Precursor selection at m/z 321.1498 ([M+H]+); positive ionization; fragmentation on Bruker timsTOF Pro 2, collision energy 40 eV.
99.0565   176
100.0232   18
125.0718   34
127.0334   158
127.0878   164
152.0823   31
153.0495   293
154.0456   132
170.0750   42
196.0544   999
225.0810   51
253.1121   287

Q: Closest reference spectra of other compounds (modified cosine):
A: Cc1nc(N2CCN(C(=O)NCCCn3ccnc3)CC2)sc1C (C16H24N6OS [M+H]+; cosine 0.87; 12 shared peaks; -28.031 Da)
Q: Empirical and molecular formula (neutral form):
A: C14H20N6OS
Q: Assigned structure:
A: O=C(NCCCn1ccnc1)N1CCN(c2nccs2)CC1
Q: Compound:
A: N-[3-(1H-imidazol-1-yl)propyl]-4-(1,3-thiazol-2-yl)piperazine-1-carboxamide
